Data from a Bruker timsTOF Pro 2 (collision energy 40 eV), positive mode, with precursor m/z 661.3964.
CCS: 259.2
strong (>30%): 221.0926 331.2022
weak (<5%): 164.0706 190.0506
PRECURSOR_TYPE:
[2M+H]+
What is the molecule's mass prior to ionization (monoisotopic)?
330.1943
What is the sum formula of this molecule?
C19H26N2O3
What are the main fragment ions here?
331.2022 C19H27N2O3+; 221.0926 C11H13N2O3+
Unsaturation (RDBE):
8
Putative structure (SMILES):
CN(C(=O)c1ccc(N2CCOC2=O)cc1)C1CCCCCCC1
